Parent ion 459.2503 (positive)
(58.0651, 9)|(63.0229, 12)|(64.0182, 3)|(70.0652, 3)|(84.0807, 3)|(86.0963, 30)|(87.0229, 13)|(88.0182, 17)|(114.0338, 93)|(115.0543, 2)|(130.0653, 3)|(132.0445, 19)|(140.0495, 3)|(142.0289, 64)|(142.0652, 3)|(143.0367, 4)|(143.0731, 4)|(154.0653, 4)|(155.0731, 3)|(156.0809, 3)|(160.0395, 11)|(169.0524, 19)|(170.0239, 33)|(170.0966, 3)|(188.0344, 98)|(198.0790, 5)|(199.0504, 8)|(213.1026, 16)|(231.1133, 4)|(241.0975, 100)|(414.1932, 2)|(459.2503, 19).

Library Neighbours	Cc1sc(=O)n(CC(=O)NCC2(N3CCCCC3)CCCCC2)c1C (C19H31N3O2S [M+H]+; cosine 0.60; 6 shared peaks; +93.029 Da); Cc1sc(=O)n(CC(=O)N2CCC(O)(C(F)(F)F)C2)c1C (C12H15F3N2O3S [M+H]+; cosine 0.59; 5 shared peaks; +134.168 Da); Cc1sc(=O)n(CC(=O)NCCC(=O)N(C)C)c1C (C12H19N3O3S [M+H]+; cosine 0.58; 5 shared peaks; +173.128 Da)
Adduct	[M+H]+
Formula	C26H30N6O2
Diagnostic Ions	58.0651 = dimethyliminium
Smiles	CC1CCNC(=O)c2cc3ccc(C(=O)Nc4nc5ccccc5n4CCCN(C)C)cc3n21
Instrument	Orbitrap ID-X, MSn scans merged into one pseudo-MS2
Collision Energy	merged NCE 20/40/45/60
